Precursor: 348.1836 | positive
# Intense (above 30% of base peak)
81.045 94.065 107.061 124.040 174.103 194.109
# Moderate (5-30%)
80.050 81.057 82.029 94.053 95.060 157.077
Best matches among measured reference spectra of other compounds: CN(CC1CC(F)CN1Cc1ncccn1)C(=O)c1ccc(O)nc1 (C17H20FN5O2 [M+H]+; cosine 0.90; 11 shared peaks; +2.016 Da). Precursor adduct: [M+H]+. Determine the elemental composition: C17H22FN5O2. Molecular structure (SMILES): Cc1noc(C)c1C(=O)N(C)CC1CC(F)CN1Cc1ncccn1. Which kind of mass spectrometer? Bruker timsTOF Pro 2. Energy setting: 40 eV. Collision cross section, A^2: 177.8.
